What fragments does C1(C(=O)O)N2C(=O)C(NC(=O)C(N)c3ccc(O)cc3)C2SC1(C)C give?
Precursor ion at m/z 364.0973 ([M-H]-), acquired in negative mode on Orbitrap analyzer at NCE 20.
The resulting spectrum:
m/z	41.998	93.034	114.038	129.013	133.029	189.066	192.077	205.061	206.028	223.054	243.113	249.033	286.118	320.106	330.108	364.096
Abund	3	12	5	34	5	3	21	4	63	74	16	15	100	4	6	3
label	CNO-	C6H5O-	C5H8NS-	C4H5N2OS-	C8H5O2-	C10H9N2O2-	C9H10N3O2-	C10H9N2O3-	C10H8NO2S-	C10H11N2O2S-	-	C11H9N2O3S-	C15H16N3O3-	C15H18N3O3S-	C16H16N3O5-	C16H18N3O5S-
